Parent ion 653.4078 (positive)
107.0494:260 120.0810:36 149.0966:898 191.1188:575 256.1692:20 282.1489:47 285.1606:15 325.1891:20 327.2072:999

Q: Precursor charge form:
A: [2M+H]+
Q: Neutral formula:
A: C20H26N2O2
Q: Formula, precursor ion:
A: C40H53N4O4+
Q: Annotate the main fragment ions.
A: 327.2072 C20H27N2O2+; 191.1188 C11H15N2O+; 149.0966 C10H13O+
Q: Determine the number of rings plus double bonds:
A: 9
Q: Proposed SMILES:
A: N(Cc1ccc(OCCC)cc1)c1cc(C(=O)NCC)ccc1C
Q: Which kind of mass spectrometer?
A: Bruker timsTOF Pro 2
Q: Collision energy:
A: 40 eV
Q: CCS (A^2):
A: 262.5
